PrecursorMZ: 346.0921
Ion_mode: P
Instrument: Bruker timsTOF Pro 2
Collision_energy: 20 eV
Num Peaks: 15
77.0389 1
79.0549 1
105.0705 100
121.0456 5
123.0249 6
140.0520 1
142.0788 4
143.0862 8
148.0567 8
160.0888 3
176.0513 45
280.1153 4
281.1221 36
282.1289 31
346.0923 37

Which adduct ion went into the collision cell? [M+H]+
Which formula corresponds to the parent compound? C18H16FNO3S
Elucidated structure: Cc1cccc(CS(=O)(=O)Cc2coc(-c3ccc(F)cc3)n2)c1
